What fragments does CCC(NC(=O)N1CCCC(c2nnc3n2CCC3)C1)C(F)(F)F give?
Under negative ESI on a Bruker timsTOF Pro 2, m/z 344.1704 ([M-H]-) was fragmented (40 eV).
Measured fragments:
<productMz>274.1678 217.1097 191.1300 189.1143 165.1139 132.0266 122.0717 112.0199 106.0473 96.0569 94.0408 68.9966</productMz>
<intensity>9 54 55 9 31 38 85 57 36 10 9 100</intensity>
<ann>"C14H20N5O-" "C11H13N4O-" "C10H15N4-" "C10H13N4-" "C8H13N4-" "C5H4F2NO-" "C6H8N3-" "C5H3FNO-" "C4H6F2N-" "C4H6N3-" "C4H4N3-" "CF3-"</ann>
CCS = 175.9
